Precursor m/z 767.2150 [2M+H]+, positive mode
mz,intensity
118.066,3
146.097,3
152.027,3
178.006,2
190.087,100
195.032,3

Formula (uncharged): C20H18ClN3O3. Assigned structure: C1(=O)OCCN1c1cccc(C(C)NC(=O)c2cc3cc(Cl)ccc3[nH]2)c1. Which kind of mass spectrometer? Bruker timsTOF Pro 2. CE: 60 eV. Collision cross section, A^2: 259.7.
